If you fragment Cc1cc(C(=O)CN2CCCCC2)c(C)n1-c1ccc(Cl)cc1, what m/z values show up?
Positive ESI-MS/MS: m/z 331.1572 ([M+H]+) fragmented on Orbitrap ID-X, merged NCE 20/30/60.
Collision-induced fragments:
abundant (above 30% of base peak) | 98.0962
less abundant (5-30%) | 70.0649,331.1573
low abundance (below 5%) | 55.0541,218.0738
